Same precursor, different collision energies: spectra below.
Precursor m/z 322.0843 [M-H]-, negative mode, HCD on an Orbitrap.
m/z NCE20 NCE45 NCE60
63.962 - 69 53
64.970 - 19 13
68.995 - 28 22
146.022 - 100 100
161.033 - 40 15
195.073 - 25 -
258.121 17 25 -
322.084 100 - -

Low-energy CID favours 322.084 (C12H15F3N3O2S-), whereas high-energy CID favours 146.022 (C6H3F3N-).
Q: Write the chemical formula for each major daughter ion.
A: 146.022 C6H3F3N-; 68.995 CF3-; 64.970 HO2S-; 63.962 O2S-
Q: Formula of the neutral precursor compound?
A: C12H16F3N3O2S
Q: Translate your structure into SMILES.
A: CN1CCC(NS(=O)(=O)c2cccnc2C(F)(F)F)CC1
